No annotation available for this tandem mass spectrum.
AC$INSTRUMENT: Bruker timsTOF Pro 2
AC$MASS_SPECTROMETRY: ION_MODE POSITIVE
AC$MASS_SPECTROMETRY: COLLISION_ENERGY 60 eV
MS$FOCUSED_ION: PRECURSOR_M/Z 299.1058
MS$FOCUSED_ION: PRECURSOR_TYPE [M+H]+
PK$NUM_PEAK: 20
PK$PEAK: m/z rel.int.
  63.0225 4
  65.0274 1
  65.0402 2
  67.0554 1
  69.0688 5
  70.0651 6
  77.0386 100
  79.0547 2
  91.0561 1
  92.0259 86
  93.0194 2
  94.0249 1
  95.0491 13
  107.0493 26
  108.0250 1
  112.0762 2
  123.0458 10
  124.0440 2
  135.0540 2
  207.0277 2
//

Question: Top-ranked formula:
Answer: C13H18N2O4S
Question: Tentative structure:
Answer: COc1ccc(S(=O)(=O)NC2(CC(N)=O)CCC2)cc1
Question: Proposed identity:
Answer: 2-[1-(4-methoxybenzenesulfonamido)cyclobutyl]acetamide
